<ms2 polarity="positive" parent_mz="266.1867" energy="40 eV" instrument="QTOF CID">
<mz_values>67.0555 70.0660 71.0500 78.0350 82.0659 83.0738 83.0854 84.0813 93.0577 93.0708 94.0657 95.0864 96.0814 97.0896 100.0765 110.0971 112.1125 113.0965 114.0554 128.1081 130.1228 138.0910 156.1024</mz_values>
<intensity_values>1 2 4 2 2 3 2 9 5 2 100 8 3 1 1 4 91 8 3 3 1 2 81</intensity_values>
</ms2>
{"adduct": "[M+H]+", "formula": "C14H23N3O2", "rdbe": "5", "groups": "alcohol, urea, pyrrolidine", "smiles": "CCC1(CO)CCCN1C(=O)NCc1cccn1C"}
